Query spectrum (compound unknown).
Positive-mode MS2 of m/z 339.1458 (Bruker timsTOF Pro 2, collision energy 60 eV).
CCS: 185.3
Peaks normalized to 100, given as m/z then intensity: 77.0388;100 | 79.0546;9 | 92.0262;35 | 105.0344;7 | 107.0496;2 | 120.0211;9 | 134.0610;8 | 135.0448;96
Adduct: [M+H]+
Neutral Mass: 338.1379
Formula: C18H18N4O3
Smiles: COc1ccc(-c2nc(CNC(=O)c3ccccc3OC)n[nH]2)cc1
Name: 2-methoxy-N-{[5-(4-methoxyphenyl)-1H-1,2,4-triazol-3-yl]methyl}benzamide
